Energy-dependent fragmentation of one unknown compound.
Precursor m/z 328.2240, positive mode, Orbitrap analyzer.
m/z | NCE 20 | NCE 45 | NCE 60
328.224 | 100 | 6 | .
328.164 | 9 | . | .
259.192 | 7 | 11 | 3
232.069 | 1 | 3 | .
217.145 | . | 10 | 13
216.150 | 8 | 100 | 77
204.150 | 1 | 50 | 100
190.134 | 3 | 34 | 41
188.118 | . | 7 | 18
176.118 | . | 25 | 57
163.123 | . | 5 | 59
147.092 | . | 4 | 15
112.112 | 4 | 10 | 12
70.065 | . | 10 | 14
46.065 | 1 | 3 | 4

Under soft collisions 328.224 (C17H26N7+) leads; under hard collisions 204.150 (C12H18N3+) leads.
Question: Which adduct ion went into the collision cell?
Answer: [M+H]+
Question: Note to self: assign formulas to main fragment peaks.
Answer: 259.192 C15H23N4+; 217.145 C12H17N4+; 216.150 C13H18N3+; 204.150 C12H18N3+; 190.134 C11H16N3+; 188.118 C11H14N3+; 176.118 C10H14N3+; 147.092 C9H11N2+
Question: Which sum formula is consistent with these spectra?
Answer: C17H25N7
Question: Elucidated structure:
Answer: Cc1nc(C2CC2)nc(N2CCN(CCn3ccnn3)CC2)c1C
